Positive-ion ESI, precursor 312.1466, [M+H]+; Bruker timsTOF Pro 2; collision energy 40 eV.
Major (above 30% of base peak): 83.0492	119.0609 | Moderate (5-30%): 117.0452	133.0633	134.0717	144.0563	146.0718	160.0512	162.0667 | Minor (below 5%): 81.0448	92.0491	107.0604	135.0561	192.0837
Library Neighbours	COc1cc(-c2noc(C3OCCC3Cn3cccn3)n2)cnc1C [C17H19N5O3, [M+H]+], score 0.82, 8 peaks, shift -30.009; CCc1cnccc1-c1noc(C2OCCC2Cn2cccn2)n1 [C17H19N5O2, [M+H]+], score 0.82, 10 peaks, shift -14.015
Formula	C16H17N5O2
Fragments	162.0667 C8H8N3O+; 160.0512 C8H6N3O+; 146.0718 C8H8N3+; 144.0563 C8H6N3+; 134.0717 C7H8N3+; 119.0609 C7H7N2+; 117.0452 C7H5N2+; 83.0492 C5H7O+
Groups	pyridine; pyrazole
Smiles	Cc1ncccc1-c1noc(C2OCCC2Cn2cccn2)n1
